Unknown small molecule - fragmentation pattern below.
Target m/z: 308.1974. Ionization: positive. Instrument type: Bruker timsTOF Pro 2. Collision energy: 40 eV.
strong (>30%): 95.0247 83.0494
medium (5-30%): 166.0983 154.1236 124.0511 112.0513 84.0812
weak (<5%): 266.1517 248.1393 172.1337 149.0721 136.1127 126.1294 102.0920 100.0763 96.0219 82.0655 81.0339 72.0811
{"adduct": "[M+H]+", "neutral_mass": "307.1896", "precursor_ion": "C16H26N3O3+", "fragments": "166.0983 C8H12N3O+; 154.1236 C9H16NO+; 95.0247 C4H3N2O+; 84.0812 C5H10N+; 83.0494 C5H7O+", "formula": "C16H25N3O3", "rdbe": "6", "groups": "amide, morpholine, pyrazole", "smiles": "N1(C(=O)c2ccnn2C(C)C)CC(CC)OC2(CCOC2)C1"}
